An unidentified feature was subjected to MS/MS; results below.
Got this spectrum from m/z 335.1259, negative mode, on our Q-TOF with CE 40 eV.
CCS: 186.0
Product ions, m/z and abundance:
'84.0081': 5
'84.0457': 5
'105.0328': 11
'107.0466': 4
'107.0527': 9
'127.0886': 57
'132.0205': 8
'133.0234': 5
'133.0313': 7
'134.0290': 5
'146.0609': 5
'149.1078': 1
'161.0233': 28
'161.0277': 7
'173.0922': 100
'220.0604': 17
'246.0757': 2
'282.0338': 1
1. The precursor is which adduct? [M-H]-
2. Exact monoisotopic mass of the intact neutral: 336.1321
3. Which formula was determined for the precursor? C16H19N2O6-
4. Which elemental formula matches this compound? C16H20N2O6
5. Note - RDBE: 8
6. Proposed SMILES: CN(CC(=O)O)C1CN(C(=O)Cc2ccc3c(c2)OCO3)CC1O
7. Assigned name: 2-{[(4R)-1-[2-(1,3-dioxaindan-5-yl)acetyl]-4-hydroxypyrrolidin-3-yl](methyl)amino}acetic acid
